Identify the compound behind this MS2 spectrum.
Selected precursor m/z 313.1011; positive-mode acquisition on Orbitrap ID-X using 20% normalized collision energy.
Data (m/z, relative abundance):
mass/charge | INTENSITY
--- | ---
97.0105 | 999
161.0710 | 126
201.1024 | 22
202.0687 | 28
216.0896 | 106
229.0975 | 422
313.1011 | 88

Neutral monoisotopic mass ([M+H]+): 313.1011 - 1.0073 = 312.0938 Da
The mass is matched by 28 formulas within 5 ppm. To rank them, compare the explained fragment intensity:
C8H18FN6O2PS +1.5 ppm, 100%
C14H17FN2O3S -1.8 ppm, 100%
C17H16N2O2S +1.8 ppm, 100%
C9H18ClFN6OS +0.9 ppm, 93%
Candidate C17H16N2O2S preferred (+1.8 ppm, RDBE 11); candidates such as C14H17FN2O3S achieve the same coverage only with more heteroatom kinds.
Explained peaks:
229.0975 C13H13N2O2+, loss of C4H4S
216.0896 C12H12N2O2+, loss of C5H5S
161.0710 C9H9N2O+, loss of C8H8OS
97.0105 C5H5S+, loss of C12H12N2O2
What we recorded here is N-{2-methyl-4-[(2-thienylmethyl)amino]phenyl}-2-furamide, with formula C17H16N2O2S and SMILES Cc1cc(NCc2cccs2)ccc1NC(=O)c1ccco1.
